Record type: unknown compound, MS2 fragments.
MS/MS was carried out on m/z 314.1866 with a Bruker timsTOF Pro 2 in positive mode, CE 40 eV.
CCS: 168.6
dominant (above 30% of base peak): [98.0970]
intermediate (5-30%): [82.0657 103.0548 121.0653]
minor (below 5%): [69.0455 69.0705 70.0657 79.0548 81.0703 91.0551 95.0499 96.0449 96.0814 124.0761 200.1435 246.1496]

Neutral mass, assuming [M+H]+: 314.1866 - 1.0073 = 313.1793 Da.
Mass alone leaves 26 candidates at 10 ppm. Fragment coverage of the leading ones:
C18H23N3O2 +0.9 ppm, 100%
C15H24FN3O3 -2.7 ppm, 97%
C11H20FN9O +5.9 ppm, 100%
Tie-break: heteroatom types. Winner C18H23N3O2 (+0.9 ppm, RDBE 9); runner-up C11H20FN9O needs more element kinds.
Interpretation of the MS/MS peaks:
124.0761 C7H10NO+, loss of C11H14N2O
121.0653 C8H9O+, loss of C10H15N3O
103.0548 C8H7+, loss of C10H17N3O2
98.0970 C6H12N+, loss of C12H12N2O2
82.0657 C5H8N+, loss of C13H16N2O2
Output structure CC1CCN(C(=O)C(O)Cc2ccccc2)CC1n1ccnc1, formula C18H23N3O2.
